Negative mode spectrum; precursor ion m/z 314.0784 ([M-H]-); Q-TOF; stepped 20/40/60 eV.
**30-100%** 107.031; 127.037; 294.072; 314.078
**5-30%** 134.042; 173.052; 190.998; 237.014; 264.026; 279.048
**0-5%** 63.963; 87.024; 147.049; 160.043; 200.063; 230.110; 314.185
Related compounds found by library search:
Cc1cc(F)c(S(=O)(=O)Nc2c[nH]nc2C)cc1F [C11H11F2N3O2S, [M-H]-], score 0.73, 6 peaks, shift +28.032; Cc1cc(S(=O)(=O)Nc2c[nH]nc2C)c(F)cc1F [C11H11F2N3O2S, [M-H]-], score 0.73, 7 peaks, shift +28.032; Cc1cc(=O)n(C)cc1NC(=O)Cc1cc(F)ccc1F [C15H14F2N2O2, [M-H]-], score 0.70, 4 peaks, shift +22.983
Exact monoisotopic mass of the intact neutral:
315.0853
Which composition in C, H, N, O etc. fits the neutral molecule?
C13H15F2N3O2S
Write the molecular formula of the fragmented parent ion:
C13H14F2N3O2S-
Structure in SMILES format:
Cn1cc(NS(=O)(=O)c2cc(C)c(F)cc2F)c(CC)n1
Which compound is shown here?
N-(3-ethyl-1-methyl-1H-pyrazol-4-yl)-2,4-difluoro-5-methylbenzene-1-sulfonamide
